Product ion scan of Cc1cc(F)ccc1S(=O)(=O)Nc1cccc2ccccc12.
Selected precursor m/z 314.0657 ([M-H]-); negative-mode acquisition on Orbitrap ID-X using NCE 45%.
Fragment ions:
moz: 141.058; i: 40; annotation: C10H7N-
moz: 142.065; i: 18; annotation: C10H8N-
moz: 154.996; i: 68
moz: 171.999; i: 20; annotation: C7H5FO2S-
moz: 250.103; i: 32
moz: 314.064; i: 100; annotation: C17H13FNO2S-
